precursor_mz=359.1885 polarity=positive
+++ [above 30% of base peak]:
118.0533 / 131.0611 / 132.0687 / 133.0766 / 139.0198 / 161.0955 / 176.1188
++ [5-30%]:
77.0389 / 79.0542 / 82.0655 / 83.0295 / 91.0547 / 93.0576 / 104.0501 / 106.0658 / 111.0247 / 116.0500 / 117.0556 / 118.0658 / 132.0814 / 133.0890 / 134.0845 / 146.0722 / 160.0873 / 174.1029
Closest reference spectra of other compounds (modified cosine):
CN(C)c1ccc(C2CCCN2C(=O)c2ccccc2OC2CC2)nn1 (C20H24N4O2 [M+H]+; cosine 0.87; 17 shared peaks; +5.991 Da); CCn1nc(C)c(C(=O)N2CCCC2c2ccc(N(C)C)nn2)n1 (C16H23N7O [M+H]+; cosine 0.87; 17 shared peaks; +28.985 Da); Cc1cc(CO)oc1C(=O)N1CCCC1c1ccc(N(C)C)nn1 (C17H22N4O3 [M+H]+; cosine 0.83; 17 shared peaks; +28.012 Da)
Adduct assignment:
[M+H]+
Which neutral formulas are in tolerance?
C10H26N6O8 (0.0 ppm), C19H23FN4O2 (+2.0 ppm), C22H22N4O (+5.2 ppm), C12H28F2N6S2 (+7.6 ppm), C9H27FN10S2 (-9.3 ppm); 61 CHNOPSFCl formulas within 10 ppm
Which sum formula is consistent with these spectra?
C19H23FN4O2
Ion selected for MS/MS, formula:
C19H24FN4O2+
Q: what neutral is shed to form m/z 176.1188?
C9H10FNO2
Total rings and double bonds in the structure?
10
Suggested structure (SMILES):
CCOc1c(F)cccc1C(=O)N1CCCC1c1ccc(N(C)C)nn1
Instrument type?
Bruker timsTOF Pro 2
CE:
60 eV
CCS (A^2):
182.3
